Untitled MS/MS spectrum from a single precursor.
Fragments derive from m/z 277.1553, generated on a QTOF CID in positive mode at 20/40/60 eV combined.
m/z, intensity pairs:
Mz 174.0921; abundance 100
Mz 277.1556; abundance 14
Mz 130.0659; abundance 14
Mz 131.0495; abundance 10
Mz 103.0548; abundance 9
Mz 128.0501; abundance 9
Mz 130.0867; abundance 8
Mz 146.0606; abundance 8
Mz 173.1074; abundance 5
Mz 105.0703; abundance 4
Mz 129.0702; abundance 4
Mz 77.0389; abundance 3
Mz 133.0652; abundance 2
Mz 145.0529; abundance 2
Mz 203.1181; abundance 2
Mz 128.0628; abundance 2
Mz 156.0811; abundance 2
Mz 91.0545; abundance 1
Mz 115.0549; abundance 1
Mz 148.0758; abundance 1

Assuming [M+H]+, subtracting the adduct gives 277.1553 - 1.0073 = 276.1480 Da for the neutral.
Formula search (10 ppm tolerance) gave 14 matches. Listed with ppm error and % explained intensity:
C15H20N2O3 +2.3 ppm, 100%
C10H21ClN6O +5.4 ppm, 54%
C9H21N6O2P +6.0 ppm, 66%
C13H17FN6 -6.7 ppm, 30%
C8H17FN8O2 +7.9 ppm, 94%
Assigned: C15H20N2O3; ppm error +2.3; rings + double bonds 7.
Formulas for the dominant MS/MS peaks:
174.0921 C11H12NO+, loss of C4H9NO2
146.0606 C9H8NO+, loss of C6H13NO2
131.0495 C9H7O+, loss of C6H14N2O2
130.0867 C6H12NO2+, loss of C9H9NO
130.0659 C9H8N+, loss of C6H13NO3
128.0501 C9H6N+, loss of C6H15NO3
103.0548 C8H7+, loss of C7H14N2O3
Likely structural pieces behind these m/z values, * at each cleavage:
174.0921 *CCN1CCc2ccccc2C1=O
146.0606 *N1CCc2ccccc2C1=O
131.0495 *CCc1ccccc1C(*)=O
130.0867 *CCNC(=O)COCC
Record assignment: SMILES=CCOCC(=O)NCCN1CCc2ccccc2C1=O; formula=C15H20N2O3
